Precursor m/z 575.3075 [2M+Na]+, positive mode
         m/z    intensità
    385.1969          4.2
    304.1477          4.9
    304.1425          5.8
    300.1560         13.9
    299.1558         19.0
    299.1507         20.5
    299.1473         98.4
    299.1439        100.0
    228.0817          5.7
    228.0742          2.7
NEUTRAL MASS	276.1586
FORMULA	C14H20N4O2
FRAGMENTS	299.1473 C14H20N4NaO2+
SMILES	N(C(=O)N1CCCC1)c1ccc(N(CC)C(C)=O)nc1
INSTRUMENT	Bruker timsTOF Pro 2
COLLISION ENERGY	20/40/60 eV combined
CCS	236.4
